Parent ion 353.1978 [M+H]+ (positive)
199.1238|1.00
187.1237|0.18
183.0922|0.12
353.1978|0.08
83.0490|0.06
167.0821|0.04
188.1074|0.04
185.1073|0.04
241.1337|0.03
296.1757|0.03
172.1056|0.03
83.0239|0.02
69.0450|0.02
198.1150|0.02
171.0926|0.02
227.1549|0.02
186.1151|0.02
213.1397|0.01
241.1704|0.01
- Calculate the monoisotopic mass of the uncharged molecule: 352.1899
- State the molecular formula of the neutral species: C20H24N4O2
- Which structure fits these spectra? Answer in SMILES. CCc1c(C)nc2ccccc2c1NCC1CCOC1c1nc(C)no1
- Identity: 3-ethyl-2-methyl-N-{[(2S,3S)-2-(3-methyl-1,2,4-oxadiazol-5-yl)oxolan-3-yl]methyl}quinolin-4-amine
- Instrument: Bruker timsTOF Pro 2
- Collision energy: 40 eV
- CCS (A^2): 185.5
